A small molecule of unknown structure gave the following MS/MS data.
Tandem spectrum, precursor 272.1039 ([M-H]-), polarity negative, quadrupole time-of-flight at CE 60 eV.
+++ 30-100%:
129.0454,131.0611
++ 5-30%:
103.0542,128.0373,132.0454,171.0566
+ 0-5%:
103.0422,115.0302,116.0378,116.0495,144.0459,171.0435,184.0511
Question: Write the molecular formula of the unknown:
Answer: C14H15N3O3
Question: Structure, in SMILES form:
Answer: Cc1ccn2ncc(C(=O)N(CC(=O)O)C3CC3)c2c1
